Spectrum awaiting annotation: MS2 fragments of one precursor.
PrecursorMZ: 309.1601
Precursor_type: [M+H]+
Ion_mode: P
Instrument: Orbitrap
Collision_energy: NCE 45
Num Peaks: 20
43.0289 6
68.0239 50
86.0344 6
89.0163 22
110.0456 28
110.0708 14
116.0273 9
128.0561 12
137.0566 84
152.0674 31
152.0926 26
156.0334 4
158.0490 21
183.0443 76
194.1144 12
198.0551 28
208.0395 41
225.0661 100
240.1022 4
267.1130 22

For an [M+H]+ ion, the uncharged species has mass 309.1601 - 1.0073 = 308.1528 Da.
Against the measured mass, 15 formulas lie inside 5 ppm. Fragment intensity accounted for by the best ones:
C11H22ClFN6O +0.2 ppm, 65%
C10H22FN6O2P +0.8 ppm, 56%
C12H20N8S -1.1 ppm, 97%
C14H23F3N2S -1.9 ppm, 72%
C13H26Cl2N4 -2.0 ppm, 47%
Second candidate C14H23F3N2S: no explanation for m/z 68.0239. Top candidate C12H20N8S: C2H2N3+.
Fragment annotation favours C12H20N8S, with a -1.1 ppm error and RDBE of 7.
Formulas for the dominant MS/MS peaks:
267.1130 C9H15N8S+, loss of propene (C3H6)
225.0661 C6H9N8S+, loss of C6H12
208.0395 C6H6N7S+, loss of C6H15N
152.0926 C6H10N5+, loss of C6H11N3S
68.0239 C2H2N3+, loss of C10H19N5S
These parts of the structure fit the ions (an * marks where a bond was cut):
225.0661 *Nc1nc(N*)nc(-n2cnc(SC)n2)n1
68.0239 *c1ncn(*)n1
Compound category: Organoheterocyclic compounds > Triazines > Aminotriazines
The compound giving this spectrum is 6-[3-(METHYLSULFANYL)-1H-1,2,4-TRIAZOL-1-YL]-N2,N4-BIS(PROPAN-2-YL)-1,3,5-TRIAZINE-2,4-DIAMINE, C12H20N8S, SMILES CSc1ncn(-c2nc(NC(C)C)nc(NC(C)C)n2)n1.
